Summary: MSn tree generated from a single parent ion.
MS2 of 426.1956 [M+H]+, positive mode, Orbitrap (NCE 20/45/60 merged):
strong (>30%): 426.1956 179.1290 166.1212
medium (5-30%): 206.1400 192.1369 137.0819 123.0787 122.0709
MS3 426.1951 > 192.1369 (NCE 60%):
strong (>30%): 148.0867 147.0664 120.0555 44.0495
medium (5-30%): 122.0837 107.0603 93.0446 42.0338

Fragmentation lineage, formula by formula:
C22H28N5O2S+ -(C12H12NO2S)-> C10H16N4+
Which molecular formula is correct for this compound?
C22H27N5O2S
Inferred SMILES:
CCN(CC)c1ccc(N2CCN(S(=O)(=O)c3ccc4ccccc4c3)CC2)nn1
